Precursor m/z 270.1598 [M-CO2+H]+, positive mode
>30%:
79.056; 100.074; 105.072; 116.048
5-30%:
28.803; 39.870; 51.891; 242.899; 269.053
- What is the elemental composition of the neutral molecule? C17H19N3O3
- Fragment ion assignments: 116.048 C8H6N+
- Give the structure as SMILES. C(Cc1ccccc1)(NC(=O)c1cncnc1C(C)C)C(=O)O
- Compound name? 3-phenyl-2-{[4-(propan-2-yl)pyrimidin-5-yl]formamido}propanoic acid
- Which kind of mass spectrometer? Bruker timsTOF Pro 2
- Collision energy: 40 eV
- CCS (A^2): 166.9
